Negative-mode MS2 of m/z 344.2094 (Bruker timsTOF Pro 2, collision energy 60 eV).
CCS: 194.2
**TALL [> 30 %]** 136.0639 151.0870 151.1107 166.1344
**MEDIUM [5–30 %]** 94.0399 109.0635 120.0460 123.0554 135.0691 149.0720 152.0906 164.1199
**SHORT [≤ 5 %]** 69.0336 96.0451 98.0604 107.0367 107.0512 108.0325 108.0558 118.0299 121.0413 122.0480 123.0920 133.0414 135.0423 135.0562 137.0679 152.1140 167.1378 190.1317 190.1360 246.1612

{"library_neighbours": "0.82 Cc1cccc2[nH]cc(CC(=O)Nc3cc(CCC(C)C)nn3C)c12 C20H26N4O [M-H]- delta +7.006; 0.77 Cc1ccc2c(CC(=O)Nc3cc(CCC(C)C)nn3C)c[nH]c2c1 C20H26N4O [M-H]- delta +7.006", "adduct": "[M-H]-", "candidate_formulas": "C18H27N5O2 (+0.6 ppm), C16H32N3O3P (-4.2 ppm), C17H32ClN3O2 (-4.7 ppm); 18 CHNOPSFCl formulas within 10 ppm", "formula": "C18H27N5O2", "groups": "amide; pyrazole", "smiles": "CCc1n[nH]c(=O)c(C(=O)Nc2cc(CC(C)(C)C)nn2C)c1CC"}
